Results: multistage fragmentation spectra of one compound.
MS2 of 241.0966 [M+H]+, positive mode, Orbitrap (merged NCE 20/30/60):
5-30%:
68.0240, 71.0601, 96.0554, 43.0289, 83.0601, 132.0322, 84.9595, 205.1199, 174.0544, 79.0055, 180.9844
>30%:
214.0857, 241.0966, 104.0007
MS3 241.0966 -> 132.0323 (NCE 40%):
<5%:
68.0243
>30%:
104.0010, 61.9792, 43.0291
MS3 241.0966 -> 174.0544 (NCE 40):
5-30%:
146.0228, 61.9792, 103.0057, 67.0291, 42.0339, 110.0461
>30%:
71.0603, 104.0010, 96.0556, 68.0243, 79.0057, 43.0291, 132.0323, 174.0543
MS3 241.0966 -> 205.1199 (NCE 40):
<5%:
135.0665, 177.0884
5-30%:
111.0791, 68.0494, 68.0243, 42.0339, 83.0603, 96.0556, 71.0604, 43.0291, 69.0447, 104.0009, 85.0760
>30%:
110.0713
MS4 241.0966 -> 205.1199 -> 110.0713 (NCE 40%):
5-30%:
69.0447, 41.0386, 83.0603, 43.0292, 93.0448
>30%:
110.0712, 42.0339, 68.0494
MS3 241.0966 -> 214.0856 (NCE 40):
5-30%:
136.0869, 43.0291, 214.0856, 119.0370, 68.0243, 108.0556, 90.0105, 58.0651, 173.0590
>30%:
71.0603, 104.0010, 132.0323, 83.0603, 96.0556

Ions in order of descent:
C9H14ClN6+ -(C4H5N)-> C5H9ClN5+
C9H14ClN6+ -(ClH)-> C9H13N6+
C9H14ClN6+ -(CHN)-> C8H13ClN5+
Q: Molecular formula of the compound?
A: C9H13ClN6
Q: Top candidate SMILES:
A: CCNc1nc(Cl)nc(NC(C)(C)C#N)n1
Q: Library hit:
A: Cyanazine
